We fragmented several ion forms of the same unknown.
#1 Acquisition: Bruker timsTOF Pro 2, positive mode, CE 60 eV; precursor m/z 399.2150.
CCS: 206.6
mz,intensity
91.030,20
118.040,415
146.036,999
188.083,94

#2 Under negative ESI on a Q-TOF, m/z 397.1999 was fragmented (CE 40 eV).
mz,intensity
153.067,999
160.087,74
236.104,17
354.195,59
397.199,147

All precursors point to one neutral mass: 398.2077 from 399.2150 as [M+H]+, 398.2072 from 397.1999 as [M-H]-.
- What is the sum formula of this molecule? C20H26N6O3
- What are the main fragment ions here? from the [M+H]+ precursor, 188.083 C10H10N3O+; 146.036 C7H4N3O+; 118.040 C6H4N3+
- Annotated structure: CC(C)n1ncc2cc(C(=O)NCCCN3C(=O)NC4(CCCC4)C3=O)cnc21
- Chemical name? N-(3-{2,4-dioxo-1,3-diazaspiro[4.4]nonan-3-yl}propyl)-1-(propan-2-yl)-1H-pyrazolo[3,4-b]pyridine-5-carboxamide
